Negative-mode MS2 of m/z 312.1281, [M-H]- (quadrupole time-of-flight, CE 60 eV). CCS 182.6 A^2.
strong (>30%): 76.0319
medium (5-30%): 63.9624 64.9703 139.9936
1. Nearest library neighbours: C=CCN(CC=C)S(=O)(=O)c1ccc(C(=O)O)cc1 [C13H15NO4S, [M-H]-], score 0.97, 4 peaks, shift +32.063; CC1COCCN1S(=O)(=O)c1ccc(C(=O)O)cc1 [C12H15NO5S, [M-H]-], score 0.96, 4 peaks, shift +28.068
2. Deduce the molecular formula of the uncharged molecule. C15H23NO4S
3. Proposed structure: C(C)(C)CN(CC(C)C)S(=O)(=O)c1ccc(C(=O)O)cc1
